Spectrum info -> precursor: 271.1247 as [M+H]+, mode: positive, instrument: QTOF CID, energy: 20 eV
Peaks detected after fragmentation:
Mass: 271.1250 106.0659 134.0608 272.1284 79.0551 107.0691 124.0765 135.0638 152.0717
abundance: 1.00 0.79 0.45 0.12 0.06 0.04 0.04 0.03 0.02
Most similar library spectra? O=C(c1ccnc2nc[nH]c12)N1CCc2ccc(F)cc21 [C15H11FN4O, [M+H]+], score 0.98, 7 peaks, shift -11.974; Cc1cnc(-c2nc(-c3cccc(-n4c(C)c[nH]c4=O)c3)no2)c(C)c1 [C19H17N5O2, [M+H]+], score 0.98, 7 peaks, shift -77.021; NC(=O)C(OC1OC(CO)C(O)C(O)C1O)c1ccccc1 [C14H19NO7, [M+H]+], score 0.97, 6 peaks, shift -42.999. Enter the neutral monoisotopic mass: 270.1168. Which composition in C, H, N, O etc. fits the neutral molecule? C16H15FN2O. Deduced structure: CCc1cccc(C(=O)N2CCc3cc(F)ccc32)n1.
